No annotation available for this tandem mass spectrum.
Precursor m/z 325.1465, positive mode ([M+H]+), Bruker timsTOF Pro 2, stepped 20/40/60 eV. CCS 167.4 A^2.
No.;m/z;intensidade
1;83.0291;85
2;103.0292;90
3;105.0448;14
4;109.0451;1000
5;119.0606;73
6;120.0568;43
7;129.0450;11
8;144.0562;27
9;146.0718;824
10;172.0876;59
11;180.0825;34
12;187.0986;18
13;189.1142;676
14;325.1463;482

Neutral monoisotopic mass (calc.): 324.1386. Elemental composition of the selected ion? C18H18FN4O+. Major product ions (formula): 146.0718 C8H8N3+, 109.0451 C7H6F+, 103.0292 C6H3N2+. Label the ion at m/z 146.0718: C8H8N3+. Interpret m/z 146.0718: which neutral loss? C10H10FNO. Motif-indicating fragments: 109.0451 = fluorobenzyl. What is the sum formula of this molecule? C18H17FN4O. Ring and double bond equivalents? 12. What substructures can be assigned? amide, aniline nitrogen, nitrile, benzene ring, pyridine, piperazine, aryl fluoride. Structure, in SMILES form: N#Cc1ccnc(N2CCN(C(=O)Cc3cccc(F)c3)CC2)c1.
